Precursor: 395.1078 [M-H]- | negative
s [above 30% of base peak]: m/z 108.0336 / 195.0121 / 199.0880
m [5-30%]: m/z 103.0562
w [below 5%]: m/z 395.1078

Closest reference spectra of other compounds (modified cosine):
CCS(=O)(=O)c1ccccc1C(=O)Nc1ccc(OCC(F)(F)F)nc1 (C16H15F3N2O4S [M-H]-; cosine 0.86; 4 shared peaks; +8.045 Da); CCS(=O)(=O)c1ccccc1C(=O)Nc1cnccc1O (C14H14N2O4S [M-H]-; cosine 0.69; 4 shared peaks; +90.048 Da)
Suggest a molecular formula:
C21H20N2O4S
What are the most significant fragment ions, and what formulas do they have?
199.0880 C12H11N2O-, 195.0121 C9H7O3S-, 108.0336 C5H4N2O-
Identify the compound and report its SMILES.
CCS(=O)(=O)c1ccccc1C(=O)Nc1ccc(Oc2ccc(C)cc2)nc1
Which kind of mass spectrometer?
Bruker timsTOF Pro 2
CE:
20/40/60 eV combined
Collision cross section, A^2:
202.8
